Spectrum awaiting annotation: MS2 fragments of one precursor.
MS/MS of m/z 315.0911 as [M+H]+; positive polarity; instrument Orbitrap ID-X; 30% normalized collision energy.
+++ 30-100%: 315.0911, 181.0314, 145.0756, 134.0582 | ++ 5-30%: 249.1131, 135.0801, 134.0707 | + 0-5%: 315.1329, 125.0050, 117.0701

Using [M+H]+, the arithmetic 315.0911 - 1.0073 gives 314.0838 Da for M.
29 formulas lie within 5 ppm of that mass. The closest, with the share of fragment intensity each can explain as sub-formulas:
C15H14N4O2S +0.2 ppm, 100%
C10H15ClN8S +3.0 ppm, 95%
C12H15FN4O3S -3.4 ppm, 100%
Parsimony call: C15H14N4O2S (+0.2 ppm, RDBE 11) beats C12H15FN4O3S, which covers the fragments equally but needs more heteroatom kinds.
Taking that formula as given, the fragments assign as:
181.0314 C9H9O2S+, loss of C6H6N4
134.0582 C6H6N4+, loss of C9H9O2S
125.0050 C6H5OS+, loss of C9H10N4O
117.0701 C9H9+, loss of C6H6N4O2S
Give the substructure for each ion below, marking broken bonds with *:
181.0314 *S(=O)(=O)c1ccc2c(c1)CCC2
134.0582 *Nc1cccn2cnnc12
117.0701 *c1ccc2c(c1)CCC2
Structure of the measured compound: N-{[1,2,4]TRIAZOLO[4,3-A]PYRIDIN-8-YL}-2,3-DIHYDRO-1H-INDENE-5-SULFONAMIDE, C15H14N4O2S, N(c1cccn2cnnc12)S(=O)(=O)c1ccc2c(c1)CCC2.
